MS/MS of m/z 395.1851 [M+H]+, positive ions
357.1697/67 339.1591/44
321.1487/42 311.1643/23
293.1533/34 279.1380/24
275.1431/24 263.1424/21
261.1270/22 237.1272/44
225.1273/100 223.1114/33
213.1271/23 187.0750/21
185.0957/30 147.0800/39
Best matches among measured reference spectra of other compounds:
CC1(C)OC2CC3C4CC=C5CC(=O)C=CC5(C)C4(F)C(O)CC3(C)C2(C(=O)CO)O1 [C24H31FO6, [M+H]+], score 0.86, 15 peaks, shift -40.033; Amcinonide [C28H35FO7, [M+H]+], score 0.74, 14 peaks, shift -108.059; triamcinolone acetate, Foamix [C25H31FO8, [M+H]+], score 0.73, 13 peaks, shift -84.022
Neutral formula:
C21H27FO6
Product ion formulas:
357.1697 C21H25O5+, 339.1591 C21H23O4+, 321.1487 C21H21O3+, 237.1272 C17H17O+, 225.1273 C16H17O+, 223.1114 C16H15O+, 185.0957 C13H13O+, 147.0800 C10H11O+
Which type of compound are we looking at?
Steroids and steroid derivatives / Hydroxysteroids
Name:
triamcinolone
Identify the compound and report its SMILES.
CC12C=CC(=O)C=C1CCC1C3CC(O)C(O)(C(=O)CO)C3(C)CC(O)C12F
Instrument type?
Orbitrap ID-X
Energy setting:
20% (normalized)
